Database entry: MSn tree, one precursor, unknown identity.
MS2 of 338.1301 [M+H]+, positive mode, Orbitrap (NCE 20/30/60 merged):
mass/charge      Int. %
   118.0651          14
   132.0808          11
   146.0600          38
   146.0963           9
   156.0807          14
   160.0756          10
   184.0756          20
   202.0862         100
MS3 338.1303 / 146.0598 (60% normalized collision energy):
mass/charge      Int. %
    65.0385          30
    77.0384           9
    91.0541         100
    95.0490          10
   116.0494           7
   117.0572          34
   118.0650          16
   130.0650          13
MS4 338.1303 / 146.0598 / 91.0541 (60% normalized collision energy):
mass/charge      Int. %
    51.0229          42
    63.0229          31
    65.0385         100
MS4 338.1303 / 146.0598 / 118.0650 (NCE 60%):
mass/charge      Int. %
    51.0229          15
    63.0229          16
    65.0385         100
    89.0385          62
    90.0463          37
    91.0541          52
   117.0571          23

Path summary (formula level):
C19H17FN3O2+, minus C10H9FN2O gives C9H8NO+, minus C2HNO gives C7H7+
C19H17FN3O2+, minus C10H9FN2O gives C9H8NO+, minus CO gives C8H8N+
{"formula": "C19H16FN3O2", "smiles": "O=C1Cc2cc(CCCc3nc(-c4ccc(F)cc4)no3)ccc2N1"}
